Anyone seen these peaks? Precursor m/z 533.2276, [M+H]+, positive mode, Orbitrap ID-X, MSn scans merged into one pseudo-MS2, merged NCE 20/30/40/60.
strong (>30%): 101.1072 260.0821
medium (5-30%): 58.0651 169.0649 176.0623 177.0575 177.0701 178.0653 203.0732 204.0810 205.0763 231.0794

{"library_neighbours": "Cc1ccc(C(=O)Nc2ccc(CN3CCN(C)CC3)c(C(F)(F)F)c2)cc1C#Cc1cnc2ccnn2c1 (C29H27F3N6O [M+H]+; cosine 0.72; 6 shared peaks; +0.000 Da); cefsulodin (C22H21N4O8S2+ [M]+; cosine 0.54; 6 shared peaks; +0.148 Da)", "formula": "C29H27F3N6O", "fragments": "260.0821 C16H10N3O+; 101.1072 C5H13N2+; 58.0651 C3H8N+", "smiles": "Cc1ccc(C(=O)Nc2ccc(CN3CCN(C)CC3)c(C(F)(F)F)c2)cc1C#Cc1cnc2[nH]ncc2c1"}
